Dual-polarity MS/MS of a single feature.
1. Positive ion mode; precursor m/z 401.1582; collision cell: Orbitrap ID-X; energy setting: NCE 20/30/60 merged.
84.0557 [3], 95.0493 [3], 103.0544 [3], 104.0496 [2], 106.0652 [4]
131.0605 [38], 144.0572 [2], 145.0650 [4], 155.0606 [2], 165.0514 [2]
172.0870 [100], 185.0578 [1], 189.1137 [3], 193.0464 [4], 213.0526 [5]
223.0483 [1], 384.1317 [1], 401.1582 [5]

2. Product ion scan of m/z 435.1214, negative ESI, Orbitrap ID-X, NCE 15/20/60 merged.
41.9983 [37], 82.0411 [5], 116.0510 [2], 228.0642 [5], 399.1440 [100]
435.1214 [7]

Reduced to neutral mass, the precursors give 400.1509 from 401.1582 as [M+H]+, 400.1520 from 435.1214 as [M+Cl]-.
Q: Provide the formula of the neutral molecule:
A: C21H19F3N4O
Q: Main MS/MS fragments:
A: from the [M+H]+ precursor, 213.0526 C11H8F3O+, 193.0464 C11H7F2O+, 172.0870 C10H10N3+, 145.0650 C10H9O+, 106.0652 C7H8N+
Q: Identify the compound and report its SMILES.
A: Cc1nc(C(NC(=O)C2CC2c2ccc(C(F)(F)F)cc2)c2ccccc2)n[nH]1
